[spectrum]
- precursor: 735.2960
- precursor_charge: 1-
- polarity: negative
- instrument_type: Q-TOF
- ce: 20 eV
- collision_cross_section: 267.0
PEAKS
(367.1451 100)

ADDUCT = [2M-H]-
NEUTRAL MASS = 368.1518
FORMULA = C16H24N4O4S
